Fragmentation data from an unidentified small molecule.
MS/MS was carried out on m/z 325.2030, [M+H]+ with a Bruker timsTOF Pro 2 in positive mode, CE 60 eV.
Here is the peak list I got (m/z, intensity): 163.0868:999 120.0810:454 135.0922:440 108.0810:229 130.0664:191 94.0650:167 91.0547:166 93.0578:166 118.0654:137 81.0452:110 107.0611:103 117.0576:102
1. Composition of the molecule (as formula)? C19H24N4O
2. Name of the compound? 4-(1-{1H,4H,5H,6H,7H,8H-cyclohepta[c]pyrazole-3-carbonyl}piperidin-3-yl)pyridine
3. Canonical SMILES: n1ccc(C2CCCN(C(=O)c3n[nH]c4c3CCCCC4)C2)cc1
